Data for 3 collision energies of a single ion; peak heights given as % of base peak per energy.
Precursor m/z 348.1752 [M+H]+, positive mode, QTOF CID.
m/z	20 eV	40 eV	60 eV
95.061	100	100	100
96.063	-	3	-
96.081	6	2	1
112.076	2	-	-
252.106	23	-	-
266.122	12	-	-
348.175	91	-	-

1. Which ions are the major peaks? 266.122 C14H20NO2S+, 252.106 C13H18NO2S+, 95.061 C5H7N2+
2. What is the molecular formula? C18H25N3O2S
3. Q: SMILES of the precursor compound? Cc1ccc(S(=O)(=O)C2CCCCC2NCc2ccnn2C)cc1
